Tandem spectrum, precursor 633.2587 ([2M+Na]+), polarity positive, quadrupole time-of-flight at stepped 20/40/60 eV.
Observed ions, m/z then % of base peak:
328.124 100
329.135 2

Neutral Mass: 305.1351
Formula: C13H18F3N3O2
